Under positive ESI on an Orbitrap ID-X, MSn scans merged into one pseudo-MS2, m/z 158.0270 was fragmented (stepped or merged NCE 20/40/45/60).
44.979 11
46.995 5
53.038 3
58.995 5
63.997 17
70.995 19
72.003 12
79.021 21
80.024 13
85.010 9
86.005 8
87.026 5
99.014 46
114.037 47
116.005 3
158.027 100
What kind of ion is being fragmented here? [M+H]+. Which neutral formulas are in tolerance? C6H7NO2S (-0.2 ppm), C4HF2N5 (-1.8 ppm). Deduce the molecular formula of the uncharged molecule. C6H7NO2S. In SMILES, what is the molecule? CCc1ncsc1C(=O)O.
